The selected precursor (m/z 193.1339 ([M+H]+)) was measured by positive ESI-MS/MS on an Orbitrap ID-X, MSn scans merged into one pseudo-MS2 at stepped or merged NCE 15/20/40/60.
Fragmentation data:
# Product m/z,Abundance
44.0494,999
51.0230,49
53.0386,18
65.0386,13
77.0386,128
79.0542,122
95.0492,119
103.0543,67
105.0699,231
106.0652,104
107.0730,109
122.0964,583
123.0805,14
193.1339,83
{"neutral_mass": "192.1263", "formula": "C11H16N2O", "rdbe": "5", "groups": "amide; primary amine; benzene ring", "name": "tocainide", "smiles": "Cc1cccc(C)c1NC(=O)C(C)N"}
